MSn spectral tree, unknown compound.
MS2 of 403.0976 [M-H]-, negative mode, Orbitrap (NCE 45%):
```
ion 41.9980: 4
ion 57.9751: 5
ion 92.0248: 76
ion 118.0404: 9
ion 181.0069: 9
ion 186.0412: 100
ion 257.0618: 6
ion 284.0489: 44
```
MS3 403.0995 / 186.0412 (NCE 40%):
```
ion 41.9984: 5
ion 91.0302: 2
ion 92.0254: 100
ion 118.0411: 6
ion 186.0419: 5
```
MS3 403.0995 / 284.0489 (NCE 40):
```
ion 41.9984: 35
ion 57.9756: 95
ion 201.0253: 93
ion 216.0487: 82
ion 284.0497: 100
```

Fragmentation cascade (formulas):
C20H15N6O2S-, minus C6H5N3 gives C14H10N3O2S-
Formula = C20H16N6O2S
Smiles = Cc1sc(NC(=O)c2nccn3ccnc23)nc1-c1ccc2c(c1)CCC(=O)N2
